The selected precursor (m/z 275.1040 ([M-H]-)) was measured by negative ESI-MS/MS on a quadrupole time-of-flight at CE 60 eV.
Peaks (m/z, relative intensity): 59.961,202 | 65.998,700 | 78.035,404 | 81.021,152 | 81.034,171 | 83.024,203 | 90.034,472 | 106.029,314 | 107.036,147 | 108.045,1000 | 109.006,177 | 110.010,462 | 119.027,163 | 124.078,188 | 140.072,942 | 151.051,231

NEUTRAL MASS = 276.1110
FORMULA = C14H16N2O4
RDBE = 8
SMILES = C1(NC(=O)c2ncoc2C2CC2)CC(C(=O)O)C2CC12
